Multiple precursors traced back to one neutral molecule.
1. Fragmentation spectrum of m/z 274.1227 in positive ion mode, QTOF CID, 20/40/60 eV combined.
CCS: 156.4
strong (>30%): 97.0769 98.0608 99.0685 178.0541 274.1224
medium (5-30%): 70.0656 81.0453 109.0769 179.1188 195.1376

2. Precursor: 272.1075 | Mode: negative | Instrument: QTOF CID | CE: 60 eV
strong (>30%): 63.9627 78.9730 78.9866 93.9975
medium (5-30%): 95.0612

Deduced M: 273.1154 from 274.1227 as [M+H]+; 273.1148 from 272.1075 as [M-H]-.
Formula: C11H19N3O3S
Fragments: from the [M-H]- precursor, 95.0612 C5H7N2-; 93.9975 CH4NO2S-; 78.9866 CH3O2S-; 78.9730 HNO2S-; 63.9627 O2S-
Smiles: CCn1cc(C2OCCCC2NS(C)(=O)=O)cn1
